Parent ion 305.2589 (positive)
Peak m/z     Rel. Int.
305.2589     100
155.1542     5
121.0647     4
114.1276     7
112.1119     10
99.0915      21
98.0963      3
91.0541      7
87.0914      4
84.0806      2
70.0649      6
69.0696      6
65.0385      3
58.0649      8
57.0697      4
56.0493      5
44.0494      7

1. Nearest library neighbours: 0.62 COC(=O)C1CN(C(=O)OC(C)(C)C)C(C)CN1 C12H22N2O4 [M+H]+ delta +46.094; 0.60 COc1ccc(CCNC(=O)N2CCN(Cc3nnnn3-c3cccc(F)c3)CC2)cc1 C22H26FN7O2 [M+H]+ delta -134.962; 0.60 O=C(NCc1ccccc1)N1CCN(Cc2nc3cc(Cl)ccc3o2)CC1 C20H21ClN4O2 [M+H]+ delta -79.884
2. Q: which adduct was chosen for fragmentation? [M+H]+
3. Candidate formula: C19H32N2O
4. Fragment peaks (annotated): 114.1276 C7H16N+; 112.1119 C7H14N+; 99.0915 C5H11N2+; 91.0541 C7H7+; 70.0649 C4H8N+; 69.0696 C5H9+; 58.0649 C3H8N+; 44.0494 C2H6N+
5. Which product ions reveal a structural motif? 57.0697 = butyl cation
6. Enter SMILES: CC(C)(C)c1ccccc1OCCCCCN1CCNCC1
7. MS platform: Orbitrap ID-X, MSn scans merged into one pseudo-MS2
8. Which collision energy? merged NCE 20/40/45/60
